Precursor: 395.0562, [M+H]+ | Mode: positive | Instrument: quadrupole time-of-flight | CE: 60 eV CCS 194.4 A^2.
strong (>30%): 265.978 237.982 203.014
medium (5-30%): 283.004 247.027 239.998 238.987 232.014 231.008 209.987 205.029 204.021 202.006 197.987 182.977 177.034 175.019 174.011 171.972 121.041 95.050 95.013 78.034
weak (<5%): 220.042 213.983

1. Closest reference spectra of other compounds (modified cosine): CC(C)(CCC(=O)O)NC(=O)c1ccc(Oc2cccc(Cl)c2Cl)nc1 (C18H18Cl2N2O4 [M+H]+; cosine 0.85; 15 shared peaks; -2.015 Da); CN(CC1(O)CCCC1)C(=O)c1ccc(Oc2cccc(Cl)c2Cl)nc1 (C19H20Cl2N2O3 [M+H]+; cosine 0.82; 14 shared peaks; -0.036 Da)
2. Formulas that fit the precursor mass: C18H16Cl2N2O4 (+0.5 ppm), C12H16FN4O6PS (-5.8 ppm), C14H11ClF4N4O3 (+8.5 ppm); 230 CHNOPSFCl formulas within 10 ppm
3. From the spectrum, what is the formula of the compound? C18H16Cl2N2O4
4. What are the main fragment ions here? 283.004 C12H9Cl2N2O2+; 265.978 C12H6Cl2NO2+; 237.982 C11H6Cl2NO+; 204.021 C11H7ClNO+; 202.006 C11H5ClNO+
5. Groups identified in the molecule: carboxylic acid, amide, benzene ring, pyridine, aryl chloride
6. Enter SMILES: O=C(NC1CCC(C(=O)O)C1)c1ccc(Oc2cccc(Cl)c2Cl)nc1
